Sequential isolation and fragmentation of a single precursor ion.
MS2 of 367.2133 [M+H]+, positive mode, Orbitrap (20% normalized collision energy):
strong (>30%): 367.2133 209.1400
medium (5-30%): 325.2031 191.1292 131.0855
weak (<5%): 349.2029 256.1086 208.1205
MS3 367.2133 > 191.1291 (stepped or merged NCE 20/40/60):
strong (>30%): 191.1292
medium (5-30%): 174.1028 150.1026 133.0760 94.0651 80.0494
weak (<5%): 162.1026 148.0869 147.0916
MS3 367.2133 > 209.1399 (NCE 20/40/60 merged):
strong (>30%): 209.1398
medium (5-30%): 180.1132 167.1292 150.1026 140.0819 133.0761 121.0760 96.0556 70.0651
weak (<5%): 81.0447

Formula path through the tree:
C21H27N4O2+ -(C11H12O2)-> C10H15N4+
C21H27N4O2+ -(C11H10O)-> C10H17N4O+
formula	C21H26N4O2
smiles	C1CCc2ccccc2C1C(=O)N1CCCC(c2[nH]ncc2NC(C)=O)C1
